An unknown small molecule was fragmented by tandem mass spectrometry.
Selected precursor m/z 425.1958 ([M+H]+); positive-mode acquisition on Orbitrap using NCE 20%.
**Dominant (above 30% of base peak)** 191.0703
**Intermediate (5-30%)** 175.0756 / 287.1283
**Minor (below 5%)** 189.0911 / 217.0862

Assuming [M+H]+, subtracting the adduct gives 425.1958 - 1.0073 = 424.1885 Da for the neutral.
Within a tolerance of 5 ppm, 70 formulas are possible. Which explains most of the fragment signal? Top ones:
C25H28O6 -0.2 ppm, 100%
C23H30F2O3S +0.4 ppm, 100%
C18H28N6O4S -1.8 ppm, 100%
C22H29FO7 -2.8 ppm, 100%
Coverage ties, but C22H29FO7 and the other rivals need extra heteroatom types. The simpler C25H28O6 is right (-0.2 ppm; RDBE 12).
Product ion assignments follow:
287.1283 C17H19O4+, loss of C8H10O2
191.0703 C11H11O3+, loss of C14H18O3
175.0756 C11H11O2+, loss of C14H18O4
Compound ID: FLLL31; molecular formula C25H28O6; SMILES O(C)c1ccc(C=CC(=O)C(C)(C)C(=O)C=Cc2ccc(OC)c(OC)c2)cc1OC
